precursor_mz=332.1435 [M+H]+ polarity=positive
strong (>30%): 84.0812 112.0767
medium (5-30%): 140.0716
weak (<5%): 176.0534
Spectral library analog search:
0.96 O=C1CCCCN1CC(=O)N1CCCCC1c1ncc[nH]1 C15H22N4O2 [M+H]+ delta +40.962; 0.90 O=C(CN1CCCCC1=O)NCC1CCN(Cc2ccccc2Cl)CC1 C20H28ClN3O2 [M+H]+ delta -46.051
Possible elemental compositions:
C11H27Cl2N5S (-0.6 ppm), C17H21N3O2S (+2.3 ppm), C15H26NO3PS (-2.7 ppm), C13H21N3O7 (-5.2 ppm), C17H18FN3O3 (+9.1 ppm); 55 CHNOPSFCl formulas within 10 ppm
Neutral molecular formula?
C17H21N3O2S
Major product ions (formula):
140.0716 C7H10NO2+, 112.0767 C6H10NO+, 84.0812 C5H10N+
Which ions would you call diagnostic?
84.0812 = tetrahydropyridinium (piperidine type)
Name:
N-[3-(1,3-benzothiazol-2-yl)propyl]-2-(2-oxopiperidin-1-yl)acetamide
SMILES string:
O=C(CN1CCCCC1=O)NCCCc1nc2ccccc2s1
Instrument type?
Bruker timsTOF Pro 2
CE:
40 eV
CCS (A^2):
175.0
